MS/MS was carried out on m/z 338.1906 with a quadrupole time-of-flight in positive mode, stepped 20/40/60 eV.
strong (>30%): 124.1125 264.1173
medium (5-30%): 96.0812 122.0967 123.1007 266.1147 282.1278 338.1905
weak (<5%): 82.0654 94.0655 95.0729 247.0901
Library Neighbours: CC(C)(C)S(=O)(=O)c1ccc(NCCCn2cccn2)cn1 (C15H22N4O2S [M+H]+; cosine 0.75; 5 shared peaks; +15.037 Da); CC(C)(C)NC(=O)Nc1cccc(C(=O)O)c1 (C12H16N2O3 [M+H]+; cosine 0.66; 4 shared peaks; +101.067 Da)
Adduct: [M+H]+
Candidate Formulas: C10H27N9S2 (+0.7 ppm), C25H23N (+0.8 ppm), C17H27N3O2S (+2.7 ppm), C14H23N7O3 (-8.6 ppm); 30 CHNOPSFCl formulas within 10 ppm
Formula: C17H27N3O2S
Smiles: C=CCN1CCC(Nc2ccc(S(=O)(=O)C(C)(C)C)nc2)CC1
